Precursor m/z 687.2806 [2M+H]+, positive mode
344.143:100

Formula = C18H21N3O2S
Instrument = Bruker timsTOF Pro 2
Collision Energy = 20 eV
Ccs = 257.2
